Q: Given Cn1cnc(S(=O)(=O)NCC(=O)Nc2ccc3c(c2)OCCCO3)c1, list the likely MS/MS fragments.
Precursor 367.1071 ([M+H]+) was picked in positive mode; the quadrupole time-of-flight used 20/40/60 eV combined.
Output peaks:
81.0449	12	C4H5N2+
82.0525	40	C4H6N2+
83.0604	60	C4H7N2+
145.0071	27	C4H5N2O2S+
146.0147	5	C4H6N2O2S+
147.0228	9
163.0175	6
165.0787	6
166.0866	6	C9H12NO2+
174.0338	62
176.0712	6	C10H10NO2+
367.1071	100	C15H19N4O5S+
Ion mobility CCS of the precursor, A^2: 185.4
